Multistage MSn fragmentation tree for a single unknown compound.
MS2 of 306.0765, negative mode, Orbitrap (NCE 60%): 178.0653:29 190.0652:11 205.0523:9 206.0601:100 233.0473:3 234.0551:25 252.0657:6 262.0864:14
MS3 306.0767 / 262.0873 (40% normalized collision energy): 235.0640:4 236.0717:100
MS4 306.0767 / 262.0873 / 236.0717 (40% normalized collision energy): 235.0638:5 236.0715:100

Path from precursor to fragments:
C18H12NO4-, minus CO2 gives C17H12NO2-, minus C2H2 gives C15H10NO2-
Adduct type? [M-H]-
Formula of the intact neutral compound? C18H13NO4
Compound: 2-(2,3-dihydro-1,4-benzodioxin-6-yl)quinoline-4-carboxylic acid
Predicted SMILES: O=C(O)c1cc(-c2ccc3c(c2)OCCO3)nc2ccccc12
